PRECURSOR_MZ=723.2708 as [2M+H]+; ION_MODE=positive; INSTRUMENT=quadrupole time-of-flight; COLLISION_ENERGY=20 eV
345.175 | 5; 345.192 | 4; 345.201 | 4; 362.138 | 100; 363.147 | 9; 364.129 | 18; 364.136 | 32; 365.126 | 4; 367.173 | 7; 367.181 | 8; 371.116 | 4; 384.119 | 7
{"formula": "C17H20ClN5O2", "fragments": "362.138 C17H21ClN5O2+", "groups": "methoxy; urea; benzene ring; piperazine; pyrimidine; aryl chloride", "smiles": "COc1cc(Cl)ccc1CNC(=O)N1CCN(c2ncccn2)CC1", "name": "N-[(4-chloro-2-methoxyphenyl)methyl]-4-(pyrimidin-2-yl)piperazine-1-carboxamide"}
